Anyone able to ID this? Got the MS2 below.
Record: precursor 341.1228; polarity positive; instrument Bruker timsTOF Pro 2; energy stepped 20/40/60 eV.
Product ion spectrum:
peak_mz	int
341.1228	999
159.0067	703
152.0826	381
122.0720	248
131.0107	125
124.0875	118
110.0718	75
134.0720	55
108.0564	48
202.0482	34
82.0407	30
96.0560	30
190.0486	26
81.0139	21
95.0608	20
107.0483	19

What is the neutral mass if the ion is [M+H]+? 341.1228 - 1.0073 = 340.1155 Da.
Formula: C15H15F3N4O2, +2.4 ppm, RDBE 9 (one of 76 candidates at 10 ppm).
Main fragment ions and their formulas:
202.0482 C9H7F3NO+, loss of C6H9N3O
159.0067 C7H2F3O+, loss of C8H14N4O
131.0107 C6H2F3+, loss of C9H14N4O2
110.0718 C5H8N3+, loss of C10H8F3NO2
Pieces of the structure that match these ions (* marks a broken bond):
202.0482 *CN(C)C(=O)c1ccc(F)c(F)c1F
159.0067 *C(=O)c1ccc(F)c(F)c1F
131.0107 *c1ccc(F)c(F)c1F
110.0718 *CCC(*)c1ncn[nH]1
Best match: CN(CC1OCCC1c1ncn[nH]1)C(=O)c1ccc(F)c(F)c1F [C15H15F3N4O2]
Record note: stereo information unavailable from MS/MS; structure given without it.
